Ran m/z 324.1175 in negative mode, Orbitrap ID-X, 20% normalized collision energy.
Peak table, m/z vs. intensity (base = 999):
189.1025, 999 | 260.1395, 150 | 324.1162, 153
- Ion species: [M-H]-
- Mass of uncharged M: 325.1249
- What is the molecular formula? C18H19N3OS
- how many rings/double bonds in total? 11
- In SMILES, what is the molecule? C1CCN(C(=O)c2ccc(NC(=S)Nc3ccccc3)cc2)C1
